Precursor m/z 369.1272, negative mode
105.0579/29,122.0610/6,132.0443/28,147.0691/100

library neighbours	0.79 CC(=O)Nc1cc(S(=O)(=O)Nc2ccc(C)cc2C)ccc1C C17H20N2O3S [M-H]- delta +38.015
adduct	[M-H]-
formula	C20H22N2O3S
fragments	147.0691 C9H9NO-, 132.0443 C8H6NO-
smiles	CC(=O)Nc1cc(S(=O)(=O)N2CC3CCC2c2ccccc23)ccc1C
instrument	Bruker timsTOF Pro 2
collision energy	60 eV
ccs	205.8
